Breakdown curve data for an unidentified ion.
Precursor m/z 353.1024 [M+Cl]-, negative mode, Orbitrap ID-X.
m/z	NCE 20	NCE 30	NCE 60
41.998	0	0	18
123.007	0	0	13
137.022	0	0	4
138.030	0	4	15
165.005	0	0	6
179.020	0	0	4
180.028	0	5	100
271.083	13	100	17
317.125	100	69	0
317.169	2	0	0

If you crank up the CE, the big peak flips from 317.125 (C15H17N4O4-) to 180.028 (C6H4N4O3-).
1. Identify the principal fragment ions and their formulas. 317.125 C15H17N4O4-; 271.083 C13H11N4O3-; 180.028 C6H4N4O3-; 138.030 C5H4N3O2-; 41.998 CNO-
2. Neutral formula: C15H18N4O4
3. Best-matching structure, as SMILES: CCOC(=O)N(C)c1c(N)n(Cc2ccccc2)c(=O)[nH]c1=O
4. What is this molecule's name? ethyl 6-amino-1-benzyl-2,4-dioxo-1,2,3,4-tetrahydro-5-pyrimidinyl(methyl)carbamate
